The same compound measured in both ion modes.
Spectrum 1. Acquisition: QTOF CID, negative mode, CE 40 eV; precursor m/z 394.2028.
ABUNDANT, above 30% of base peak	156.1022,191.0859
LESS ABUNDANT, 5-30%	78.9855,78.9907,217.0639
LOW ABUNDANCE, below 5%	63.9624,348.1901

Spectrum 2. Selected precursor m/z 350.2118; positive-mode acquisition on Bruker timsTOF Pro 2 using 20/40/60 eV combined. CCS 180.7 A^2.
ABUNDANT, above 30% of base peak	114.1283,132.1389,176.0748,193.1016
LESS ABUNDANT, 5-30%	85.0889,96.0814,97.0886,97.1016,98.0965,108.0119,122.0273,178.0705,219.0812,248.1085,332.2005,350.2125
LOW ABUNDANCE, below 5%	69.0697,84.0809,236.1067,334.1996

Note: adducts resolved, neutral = 349.2046 from 394.2028 as [M+HCOO]-; 349.2045 from 350.2118 as [M+H]+.
FORMULA	C15H31N3O4S
FRAGMENTS	from the [M+HCOO]- precursor, 217.0639 C8H13N2O3S-; 191.0859 C7H15N2O2S-; 156.1022 C8H14NO2-; 78.9855 CH3O2S-
SMILES	CCC(CC)C(O)CNC(=O)NCC1CCN(S(C)(=O)=O)CC1
NAME	3-(3-ethyl-2-hydroxypentyl)-1-[(1-methanesulfonylpiperidin-4-yl)methyl]urea
